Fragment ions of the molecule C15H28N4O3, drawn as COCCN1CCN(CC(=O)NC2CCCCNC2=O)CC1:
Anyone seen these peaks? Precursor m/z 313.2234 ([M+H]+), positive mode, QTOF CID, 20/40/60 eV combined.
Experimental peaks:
Intermediate (5-30%): m/z 70.0656, 82.0656, 97.0764, 114.0916, 142.1108
Dominant (above 30% of base peak): m/z 98.0842, 157.1341, 313.2242
